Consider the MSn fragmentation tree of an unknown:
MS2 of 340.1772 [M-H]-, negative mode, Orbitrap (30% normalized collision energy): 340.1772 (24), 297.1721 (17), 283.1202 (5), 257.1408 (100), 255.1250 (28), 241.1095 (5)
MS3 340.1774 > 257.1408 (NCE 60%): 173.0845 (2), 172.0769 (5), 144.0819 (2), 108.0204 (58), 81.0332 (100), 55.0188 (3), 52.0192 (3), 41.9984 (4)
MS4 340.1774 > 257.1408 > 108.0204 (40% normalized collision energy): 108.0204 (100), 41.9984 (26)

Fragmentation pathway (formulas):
C18H22N5O2- -(C4H5NO)-> C14H17N4O- -(C10H15N)-> C4H2N3O-
{"formula": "C18H23N5O2", "smiles": "CNCc1c(C)cc(C(=O)Nc2cn[nH]c2C(=O)NC2CC2)cc1C"}
